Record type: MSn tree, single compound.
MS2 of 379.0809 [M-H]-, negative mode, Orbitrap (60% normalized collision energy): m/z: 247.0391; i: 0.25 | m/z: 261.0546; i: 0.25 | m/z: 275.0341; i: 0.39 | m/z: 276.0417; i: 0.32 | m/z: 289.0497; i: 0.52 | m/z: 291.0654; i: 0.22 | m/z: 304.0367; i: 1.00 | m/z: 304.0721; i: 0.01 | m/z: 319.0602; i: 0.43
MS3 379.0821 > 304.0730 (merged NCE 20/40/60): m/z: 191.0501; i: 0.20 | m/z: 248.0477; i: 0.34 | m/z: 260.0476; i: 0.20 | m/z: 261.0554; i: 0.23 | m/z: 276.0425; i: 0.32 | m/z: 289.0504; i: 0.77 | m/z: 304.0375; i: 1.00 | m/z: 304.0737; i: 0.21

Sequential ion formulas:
C21H15O7- -(C2H3O3)-> C19H12O4-
What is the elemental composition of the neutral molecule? C21H16O7
Which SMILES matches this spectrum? COc1cc2c(O)c3c(c(-c4ccc5c(c4)OCO5)c2cc1OC)C(=O)OC3
Which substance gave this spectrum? Diphyllin
List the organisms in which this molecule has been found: Cleistanthus collinus, Justicia procumbens, Taiwania cryptomerioides, Haplophyllum vulcanicum and others
